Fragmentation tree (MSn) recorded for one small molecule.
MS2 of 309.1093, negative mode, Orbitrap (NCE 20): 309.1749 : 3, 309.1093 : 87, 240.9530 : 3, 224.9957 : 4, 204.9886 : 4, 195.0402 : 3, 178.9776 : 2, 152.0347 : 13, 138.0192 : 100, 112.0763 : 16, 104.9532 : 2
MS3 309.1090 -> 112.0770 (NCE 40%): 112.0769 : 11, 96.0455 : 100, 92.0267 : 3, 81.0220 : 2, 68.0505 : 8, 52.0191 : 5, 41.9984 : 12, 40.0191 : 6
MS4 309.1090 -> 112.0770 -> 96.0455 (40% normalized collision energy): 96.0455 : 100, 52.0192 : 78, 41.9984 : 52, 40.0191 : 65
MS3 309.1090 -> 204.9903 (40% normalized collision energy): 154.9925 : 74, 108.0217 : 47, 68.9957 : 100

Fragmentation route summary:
C14H17N2O6- -(C8H7NO5)-> C6H10NO- -(CH4)-> C5H6NO-
ADDUCT: [M-H]-
FORMULA: C14H18N2O6
SMILES: CC(C)(CCC(=O)O)NC(=O)COc1ccc([N+](=O)[O-])cc1
